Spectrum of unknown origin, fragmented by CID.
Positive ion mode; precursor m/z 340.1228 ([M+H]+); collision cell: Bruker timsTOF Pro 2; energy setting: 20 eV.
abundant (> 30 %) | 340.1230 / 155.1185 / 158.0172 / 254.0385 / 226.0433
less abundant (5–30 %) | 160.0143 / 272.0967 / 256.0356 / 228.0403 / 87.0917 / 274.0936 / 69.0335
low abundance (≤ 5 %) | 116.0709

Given [M+H]+, one obtains M = 340.1228 - 1.0073 = 339.1155 Da.
63 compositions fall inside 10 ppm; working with C16H19ClFN3O2 (+1.6 ppm; RDBE 8).
Peak-by-peak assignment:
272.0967 C12H16ClFN3O+, loss of C4H4O
226.0433 C11H10ClFNO+, loss of C5H10N2O
158.0172 C7H6ClFN+, loss of C9H14N2O2
155.1185 C8H15N2O+, loss of C8H5ClFNO
87.0917 C4H11N2+, loss of C12H9ClFNO2
69.0335 C4H5O+, loss of C12H15ClFN3O
Suggested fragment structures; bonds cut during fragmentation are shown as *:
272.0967 *N1CCN(C(=O)CNc2c(F)cccc2Cl)CC1
158.0172 *CNc1c(F)cccc1Cl
155.1185 *N1CCN(C(=O)C2CC2)CC1
87.0917 *N1CCN(*)CC1
These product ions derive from O=C(CNc1c(F)cccc1Cl)N1CCN(C(=O)C2CC2)CC1, molecular formula C16H19ClFN3O2.
